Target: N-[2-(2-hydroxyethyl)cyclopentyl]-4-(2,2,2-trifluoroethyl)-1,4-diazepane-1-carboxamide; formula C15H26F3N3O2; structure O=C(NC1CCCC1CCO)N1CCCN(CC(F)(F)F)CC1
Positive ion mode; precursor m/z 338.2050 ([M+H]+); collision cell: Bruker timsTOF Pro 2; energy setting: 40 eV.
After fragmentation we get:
dominant (> 30 %): 140.069 [C5H9F3N+]	183.111 [C7H14F3N2+]. intermediate (5–30 %): 95.086 [C7H11+]	126.053 [C4H7F3N+]	155.080 [C5H10F3N2+]	181.059 [C6H8F3N2O+]. minor (≤ 5 %): 98.084 [C5H10N2+]	112.037 [C3H5F3N+]	181.095 [C7H12F3N2+]	209.090 [C8H12F3N2O+].
Ion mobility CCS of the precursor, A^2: 171.3
